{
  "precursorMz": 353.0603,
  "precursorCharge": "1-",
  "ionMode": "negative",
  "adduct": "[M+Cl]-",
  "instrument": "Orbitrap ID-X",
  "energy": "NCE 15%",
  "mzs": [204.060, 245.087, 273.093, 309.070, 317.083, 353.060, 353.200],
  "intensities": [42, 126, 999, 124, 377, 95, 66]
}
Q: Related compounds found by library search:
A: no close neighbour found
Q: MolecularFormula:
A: C13H14N6O2S
Q: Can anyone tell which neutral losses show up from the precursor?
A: ClH (hydrogen chloride) to 317.083
Q: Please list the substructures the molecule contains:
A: carboxylic acid; thiophene; pyrimidine
Q: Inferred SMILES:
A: CCc1cc2c(NCCn3cc(C(=O)O)nn3)ncnc2s1
